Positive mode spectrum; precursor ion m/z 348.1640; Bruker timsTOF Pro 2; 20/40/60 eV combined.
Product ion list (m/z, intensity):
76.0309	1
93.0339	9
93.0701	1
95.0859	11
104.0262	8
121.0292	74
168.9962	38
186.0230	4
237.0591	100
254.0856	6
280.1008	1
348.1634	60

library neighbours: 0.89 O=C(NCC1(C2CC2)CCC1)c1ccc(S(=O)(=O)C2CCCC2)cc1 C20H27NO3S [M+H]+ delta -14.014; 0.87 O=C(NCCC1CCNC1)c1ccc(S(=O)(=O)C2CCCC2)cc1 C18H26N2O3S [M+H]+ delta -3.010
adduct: [M+H]+
neutral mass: 347.1555
candidate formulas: C14H28F3NOS2 (+0.8 ppm), C9H21ClF3N9 (+1.9 ppm), C19H25NO3S (+3.5 ppm), C11H21N7O6 (+4.0 ppm), C15H29Cl2F2NO (-7.8 ppm); 48 CHNOPSFCl formulas within 10 ppm
formula: C19H25NO3S
groups: amide; sulfone; benzene ring
smiles: O=C(NCC1(C2CC2)CC1)c1ccc(S(=O)(=O)C2CCCC2)cc1
name: N-({[1,1'-bi(cyclopropane)]-1-yl}methyl)-4-(cyclopentanesulfonyl)benzamide
